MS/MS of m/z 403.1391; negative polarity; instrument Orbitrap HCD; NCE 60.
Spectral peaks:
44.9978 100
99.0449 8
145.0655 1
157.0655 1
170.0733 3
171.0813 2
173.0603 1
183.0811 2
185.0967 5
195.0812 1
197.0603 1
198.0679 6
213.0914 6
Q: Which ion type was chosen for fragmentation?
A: [M+HCOO]-
Q: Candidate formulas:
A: C15H31ClO3S2 (+1.6 ppm), C21H23FO2S (+1.7 ppm), C20H22O6 (-2.1 ppm), C21H26OS2 (-4.5 ppm); 41 CHNOPSFCl formulas within 5 ppm
Q: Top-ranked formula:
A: C20H22O6
Q: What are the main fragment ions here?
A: 213.0914 C14H13O2-, 198.0679 C13H10O2-, 185.0967 C13H13O-, 170.0733 C12H10O-, 99.0449 C5H7O2-, 44.9978 CHO2-
Q: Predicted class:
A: Fatty Acyls / Fatty acid esters
Q: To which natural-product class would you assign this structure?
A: Terpenoids; Sesquiterpenoids; Guaiane sesquiterpenoids
Q: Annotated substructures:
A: ester, lactone, ketone, alcohol
Q: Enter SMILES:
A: C=C1C(=O)OC2C3C(C)=CC(=O)C3=C(C)C(OC(=O)C(C)=CC)C(O)C12
Q: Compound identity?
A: Deoxypumilin
